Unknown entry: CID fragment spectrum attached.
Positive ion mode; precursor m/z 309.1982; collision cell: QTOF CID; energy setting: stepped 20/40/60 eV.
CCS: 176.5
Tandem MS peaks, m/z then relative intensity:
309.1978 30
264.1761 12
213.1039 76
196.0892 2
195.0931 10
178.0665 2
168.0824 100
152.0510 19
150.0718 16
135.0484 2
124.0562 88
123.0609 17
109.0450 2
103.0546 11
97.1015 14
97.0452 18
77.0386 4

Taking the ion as [M+H]+, the neutral mass is 309.1982 - 1.0073 = 308.1909 Da.
Exam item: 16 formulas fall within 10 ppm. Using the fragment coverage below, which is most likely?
C17H25FN2O2 +3.0 ppm, 99%
C12H26ClFN6 +5.8 ppm, 53%
C12H28N4O3S +8.8 ppm, 41%
The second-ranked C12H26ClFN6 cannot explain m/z 264.1761, whereas C17H25FN2O2 assigns it as C16H23FNO+.
With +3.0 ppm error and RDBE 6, C17H25FN2O2 fits the fragments better than the alternatives.
Sub-formulas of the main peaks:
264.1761 C16H23FNO+, loss of formamide (or NH3 + CO) (CH3NO)
213.1039 C10H14FN2O2+, loss of C7H12
168.0824 C9H11FNO+, loss of C8H15NO
152.0510 C8H7FNO+, loss of C9H19NO
150.0718 C9H9FN+, loss of C8H17NO2
124.0562 C7H7FN+, loss of C10H19NO2
123.0609 C8H8F+, loss of C9H18N2O2
97.1015 C7H13+, loss of C10H13FN2O2
97.0452 C6H6F+, loss of C11H20N2O2
So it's CC1CCCCC1OCCNC(C(N)=O)c1ccc(F)cc1, which fits C17H25FN2O2.
